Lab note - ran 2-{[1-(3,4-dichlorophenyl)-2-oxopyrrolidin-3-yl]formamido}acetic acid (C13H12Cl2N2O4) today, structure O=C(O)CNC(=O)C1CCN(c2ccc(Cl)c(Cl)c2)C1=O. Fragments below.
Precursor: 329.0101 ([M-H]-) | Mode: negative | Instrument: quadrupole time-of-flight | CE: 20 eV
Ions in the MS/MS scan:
74.0250 = 42 [C2H4NO2-]
100.0041 = 100 [C3H2NO3-]
227.9988 = 25 [C10H8Cl2NO-]
285.0199 = 30 [C12H11Cl2N2O2-]
329.0097 = 97 [C13H11Cl2N2O4-]
